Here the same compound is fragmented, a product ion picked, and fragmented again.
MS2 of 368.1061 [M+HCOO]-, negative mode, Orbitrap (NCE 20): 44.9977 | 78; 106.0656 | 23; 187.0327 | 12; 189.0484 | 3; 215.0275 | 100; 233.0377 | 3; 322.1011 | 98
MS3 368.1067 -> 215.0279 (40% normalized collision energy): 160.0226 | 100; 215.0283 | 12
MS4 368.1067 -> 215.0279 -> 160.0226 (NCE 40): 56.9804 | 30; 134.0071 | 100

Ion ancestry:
C19H18N3O3S- -(C8H11NO2)-> C11H7N2OS- -(C2HNO)-> C9H6NS-
FORMULA	C18H17N3OS
SMILES	Cc1cccc(NC(=O)NCc2cncc(-c3ccsc3)c2)c1
